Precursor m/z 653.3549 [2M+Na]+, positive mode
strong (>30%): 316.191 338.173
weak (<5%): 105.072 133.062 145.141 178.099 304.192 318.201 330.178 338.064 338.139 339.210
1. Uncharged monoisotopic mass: 315.1834
2. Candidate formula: C19H25NO3
3. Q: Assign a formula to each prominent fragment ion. 338.173 C19H25NNaO3+
4. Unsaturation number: 8
5. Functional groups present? carboxylic acid, amide, benzene ring, piperidine
6. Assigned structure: C1CCCC2C1C(C(=O)O)CCN2C(=O)Cc1cccc(C)c1
7. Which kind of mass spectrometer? Bruker timsTOF Pro 2
8. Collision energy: stepped 20/40/60 eV
9. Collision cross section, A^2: 250.4
